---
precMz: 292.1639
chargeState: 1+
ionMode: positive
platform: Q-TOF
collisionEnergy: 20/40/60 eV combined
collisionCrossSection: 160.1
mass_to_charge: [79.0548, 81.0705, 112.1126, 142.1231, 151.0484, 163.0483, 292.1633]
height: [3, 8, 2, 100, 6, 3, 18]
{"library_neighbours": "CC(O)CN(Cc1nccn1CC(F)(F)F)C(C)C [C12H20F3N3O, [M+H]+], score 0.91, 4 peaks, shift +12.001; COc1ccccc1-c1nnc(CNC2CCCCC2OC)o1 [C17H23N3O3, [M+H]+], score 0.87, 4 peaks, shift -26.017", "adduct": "[M+H]+", "candidate_formulas": "C10H21F4N3O2 (-1.3 ppm), C13H20F3N3O (+2.7 ppm), C10H22ClN7O (-2.8 ppm), C12H22FN3O4 (-9.7 ppm); 15 CHNOPSFCl formulas within 10 ppm", "formula": "C13H20F3N3O", "smiles": "CN(Cc1nccn1CC(F)(F)F)C1CCCCC1O"}
